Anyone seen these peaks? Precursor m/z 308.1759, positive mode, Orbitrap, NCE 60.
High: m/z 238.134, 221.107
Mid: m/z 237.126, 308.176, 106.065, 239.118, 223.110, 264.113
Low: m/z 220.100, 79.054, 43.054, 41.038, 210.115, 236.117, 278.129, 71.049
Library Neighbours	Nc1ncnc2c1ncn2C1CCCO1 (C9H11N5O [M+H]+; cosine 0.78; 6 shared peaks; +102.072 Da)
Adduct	[M+H]+
Formula	C19H21N3O
Groups	amide, benzene ring, imidazole
Name	N-[2-METHYL-5-(6-METHYL-1H-1,3-BENZODIAZOL-2-YL)PHENYL]BUTANAMIDE
Smiles	CCCC(=O)Nc1cc(-c2nc3ccc(C)cc3[nH]2)ccc1C
